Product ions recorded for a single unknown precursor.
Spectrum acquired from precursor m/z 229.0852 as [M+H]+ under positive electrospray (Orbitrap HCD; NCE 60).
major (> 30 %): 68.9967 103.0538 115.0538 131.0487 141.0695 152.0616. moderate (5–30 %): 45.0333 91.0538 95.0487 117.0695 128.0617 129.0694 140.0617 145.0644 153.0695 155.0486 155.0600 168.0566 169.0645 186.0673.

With [M+H]+ as the ion type, we get M = 229.0852 - 1.0073 = 228.0779.
Considering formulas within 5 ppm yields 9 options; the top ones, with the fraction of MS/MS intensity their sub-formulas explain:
C8H13N4O2P +1.4 ppm, 100%
C12H14F2S -2.2 ppm, 35%
C14H12O3 -3.2 ppm, 98%
C7H9FN6O2 +3.6 ppm, 100%
C5H14FN4O3P -3.6 ppm, 89%
Fragment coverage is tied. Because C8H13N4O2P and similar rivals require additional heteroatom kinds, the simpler C14H12O3 is chosen (-3.2 ppm; RDBE 9).
The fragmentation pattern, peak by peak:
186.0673 C12H10O2+, loss of C2H3O
169.0645 C12H9O+, loss of C2H4O2
168.0566 C12H8O+, loss of C2H5O2
153.0695 C12H9+, loss of C2H4O3
152.0616 C12H8+, loss of C2H5O3
103.0538 C8H7+, loss of C6H6O3
95.0487 C6H7O+, loss of C8H6O2
91.0538 C7H7+, loss of C7H6O3; benzyl/tropylium
How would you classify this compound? Phenylpropanoids and polyketides > Kavalactones
Reported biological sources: Piper methysticum, Piper majusculum, Alpinia zerumbet and 13 more
Pretty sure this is Desmethoxyyangonin, C14H12O3, SMILES COc1cc(C=Cc2ccccc2)oc(=O)c1.
